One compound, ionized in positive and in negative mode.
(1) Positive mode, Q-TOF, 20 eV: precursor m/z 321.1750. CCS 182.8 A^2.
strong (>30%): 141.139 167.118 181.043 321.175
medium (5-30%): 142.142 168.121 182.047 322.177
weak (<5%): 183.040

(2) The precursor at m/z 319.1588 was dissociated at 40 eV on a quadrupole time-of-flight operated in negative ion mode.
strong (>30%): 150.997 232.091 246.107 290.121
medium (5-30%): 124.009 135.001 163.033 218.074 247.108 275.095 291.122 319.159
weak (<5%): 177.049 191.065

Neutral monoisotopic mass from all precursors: 320.1677 from 321.1750 as [M+H]+, 320.1661 from 319.1588 as [M-H]-.
So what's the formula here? C16H24N4OS
Assign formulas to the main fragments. from the [M+H]+ precursor, 181.043 C8H9N2OS+; 167.118 C9H15N2O+; 141.139 C8H17N2+
Annotated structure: CCSc1ccc(NC(=O)N2CCC3CCC(C2)N3C)cn1
